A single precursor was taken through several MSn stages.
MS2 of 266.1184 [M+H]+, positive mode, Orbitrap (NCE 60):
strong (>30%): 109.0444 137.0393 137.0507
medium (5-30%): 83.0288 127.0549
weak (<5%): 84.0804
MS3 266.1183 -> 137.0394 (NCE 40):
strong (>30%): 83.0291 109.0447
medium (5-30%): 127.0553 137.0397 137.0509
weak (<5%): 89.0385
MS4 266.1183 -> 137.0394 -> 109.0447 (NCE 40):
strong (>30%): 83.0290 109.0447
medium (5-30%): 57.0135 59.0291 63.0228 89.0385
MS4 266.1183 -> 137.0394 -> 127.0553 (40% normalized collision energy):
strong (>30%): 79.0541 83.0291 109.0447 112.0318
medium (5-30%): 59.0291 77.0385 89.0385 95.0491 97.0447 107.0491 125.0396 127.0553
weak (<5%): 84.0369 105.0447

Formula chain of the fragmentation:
C14H17FNO3+ -(C6H11NO2)-> C8H6FO+ -(CO)-> C7H6F+
Question: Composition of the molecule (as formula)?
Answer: C14H16FNO3
Question: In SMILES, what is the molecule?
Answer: Cc1ccc(C(=O)N2CCC(C)(C(=O)O)C2)cc1F
